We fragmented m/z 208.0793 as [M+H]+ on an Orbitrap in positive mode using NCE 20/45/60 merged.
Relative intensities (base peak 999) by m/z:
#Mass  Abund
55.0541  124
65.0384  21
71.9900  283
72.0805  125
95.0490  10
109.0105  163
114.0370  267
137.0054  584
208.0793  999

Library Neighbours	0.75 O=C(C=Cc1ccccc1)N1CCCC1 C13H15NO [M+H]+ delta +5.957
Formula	C11H13NOS
Fragments	137.0054 C7H5OS+; 114.0370 C5H8NS+; 109.0105 C6H5S+; 72.0805 C4H10N+; 71.9900 C2H2NS+
Rdbe	6
Smiles	C1CCN(C(=S)c2ccccc2O)C1
Name	K-Ras-IN-1
